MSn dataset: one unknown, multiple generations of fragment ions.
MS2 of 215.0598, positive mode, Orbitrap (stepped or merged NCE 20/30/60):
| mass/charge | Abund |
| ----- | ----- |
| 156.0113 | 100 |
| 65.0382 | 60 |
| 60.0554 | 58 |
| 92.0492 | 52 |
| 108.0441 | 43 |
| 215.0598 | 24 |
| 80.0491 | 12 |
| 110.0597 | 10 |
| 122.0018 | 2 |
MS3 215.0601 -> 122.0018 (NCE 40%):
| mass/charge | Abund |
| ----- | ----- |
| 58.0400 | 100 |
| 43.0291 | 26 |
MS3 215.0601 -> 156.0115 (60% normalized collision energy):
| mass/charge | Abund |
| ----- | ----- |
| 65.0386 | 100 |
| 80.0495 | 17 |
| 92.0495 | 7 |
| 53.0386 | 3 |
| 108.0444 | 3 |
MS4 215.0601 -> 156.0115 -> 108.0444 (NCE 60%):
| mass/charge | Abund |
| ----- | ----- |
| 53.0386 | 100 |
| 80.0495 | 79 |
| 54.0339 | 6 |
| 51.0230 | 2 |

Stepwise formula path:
C7H11N4O2S+ -(C6H7N)-> CH4N3O2S+
C7H11N4O2S+ -(CH5N3)-> C6H6NO2S+ -(OS)-> C6H6NO+
adduct	[M+H]+
formula	C7H10N4O2S
class	Benzene and substituted derivatives / Benzenesulfonamides
smiles	C(N)(N)=NS(=O)(=O)c1ccc(N)cc1
name	sulfaguanidine
